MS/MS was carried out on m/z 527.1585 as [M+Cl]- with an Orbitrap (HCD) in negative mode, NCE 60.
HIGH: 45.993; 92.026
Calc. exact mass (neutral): 492.1897. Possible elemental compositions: C25H30F2N2O4S (-0.7 ppm), C27H28N2O7 (-1.1 ppm), C17H34FN2O11P (+1.4 ppm); 162 CHNOPSFCl formulas within 5 ppm. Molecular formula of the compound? C27H28N2O7. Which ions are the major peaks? 45.993 NO2-. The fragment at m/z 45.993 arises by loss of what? C27H28ClNO5. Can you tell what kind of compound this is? Hydropyridines. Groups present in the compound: ester; methoxy; nitro; benzene ring. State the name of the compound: cilnidipine. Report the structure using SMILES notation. COCCOC(=O)C1=C(C)NC(C)=C(C(=O)OCC=Cc2ccccc2)C1c1cccc([N+](=O)[O-])c1.
